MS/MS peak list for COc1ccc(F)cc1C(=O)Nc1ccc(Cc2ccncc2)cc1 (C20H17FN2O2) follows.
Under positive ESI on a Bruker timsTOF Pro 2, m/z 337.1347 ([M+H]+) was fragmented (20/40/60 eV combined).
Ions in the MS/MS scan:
95.029 71 C6H4F+;
153.035 576 C8H6FO2+;
169.088 118 C12H11N+;
183.092 114;
184.100 393 C12H12N2+;
211.087 638;
322.110 91 C19H15FN2O2+;
337.135 999 C20H18FN2O2+
